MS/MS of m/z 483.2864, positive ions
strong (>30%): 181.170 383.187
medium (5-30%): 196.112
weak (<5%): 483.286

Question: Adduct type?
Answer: [M+H]+
Question: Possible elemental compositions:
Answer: C29H34N6O (-0.6 ppm), C27H44FO2PS (+1.6 ppm), C23H44F2N2O2S2 (-4.4 ppm); 60 CHNOPSFCl formulas within 5 ppm
Question: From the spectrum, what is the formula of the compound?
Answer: C29H34N6O
Question: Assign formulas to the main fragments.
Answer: 383.187 C24H23N4O+, 181.170 C11H21N2+
Question: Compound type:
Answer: Benzenoids > Benzene and substituted derivatives > Diphenylethers
Question: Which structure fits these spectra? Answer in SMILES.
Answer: CN1CCN(C2CCC(n3cc(-c4ccc(Oc5ccccc5)cc4)c4c(N)ncnc43)CC2)CC1
Question: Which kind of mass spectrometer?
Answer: Orbitrap ID-X
Question: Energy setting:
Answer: 30% (normalized)
